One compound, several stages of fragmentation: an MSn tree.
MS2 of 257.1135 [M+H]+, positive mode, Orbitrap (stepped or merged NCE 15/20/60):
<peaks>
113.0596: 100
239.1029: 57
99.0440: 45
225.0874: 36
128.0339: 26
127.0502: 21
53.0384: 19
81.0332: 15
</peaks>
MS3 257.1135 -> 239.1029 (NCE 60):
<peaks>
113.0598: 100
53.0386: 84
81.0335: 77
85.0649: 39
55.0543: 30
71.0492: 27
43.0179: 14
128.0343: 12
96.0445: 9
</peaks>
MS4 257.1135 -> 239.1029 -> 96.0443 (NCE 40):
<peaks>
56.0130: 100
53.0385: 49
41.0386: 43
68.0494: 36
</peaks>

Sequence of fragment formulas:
C11H17N2O5+ -(H2O)-> C11H15N2O4+ -(C6H9NO3)-> C5H6NO+
Based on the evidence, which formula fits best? C11H16N2O5. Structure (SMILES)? COCC(C)(CC(=O)O)NC(=O)c1cc(C)on1.
